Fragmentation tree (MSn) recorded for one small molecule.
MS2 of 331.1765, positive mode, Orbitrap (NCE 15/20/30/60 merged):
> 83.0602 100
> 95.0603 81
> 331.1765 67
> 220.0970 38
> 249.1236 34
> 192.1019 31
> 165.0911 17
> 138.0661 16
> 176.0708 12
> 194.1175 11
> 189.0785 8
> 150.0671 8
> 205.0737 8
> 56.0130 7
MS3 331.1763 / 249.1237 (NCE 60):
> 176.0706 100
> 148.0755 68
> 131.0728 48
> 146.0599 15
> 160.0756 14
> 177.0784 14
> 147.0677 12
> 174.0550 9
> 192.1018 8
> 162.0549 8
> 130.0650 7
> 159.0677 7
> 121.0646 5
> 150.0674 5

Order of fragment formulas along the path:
C17H23N4O3+, minus C4H6N2 gives C13H17N2O3+
Q: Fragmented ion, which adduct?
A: [M+H]+
Q: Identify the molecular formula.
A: C17H22N4O3
Q: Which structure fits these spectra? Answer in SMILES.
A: C1c2cc(OC)c(OC)cc2CCN1C(=O)NCc1cn[nH]c1C
